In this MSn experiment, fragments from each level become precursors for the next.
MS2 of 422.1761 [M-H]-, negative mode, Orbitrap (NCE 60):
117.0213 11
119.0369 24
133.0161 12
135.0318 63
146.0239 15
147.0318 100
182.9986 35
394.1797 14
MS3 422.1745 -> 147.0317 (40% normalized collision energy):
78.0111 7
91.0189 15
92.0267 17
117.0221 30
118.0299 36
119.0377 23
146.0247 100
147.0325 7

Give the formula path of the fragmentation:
C20H28N3O5S- -(C12H23N2O3S)-> C8H5NO2-
Q: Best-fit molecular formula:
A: C20H29N3O5S
Q: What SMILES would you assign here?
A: CCCN(CCC)C(=O)C1CCN(S(=O)(=O)c2ccc3c(c2)NC(=O)CO3)CC1
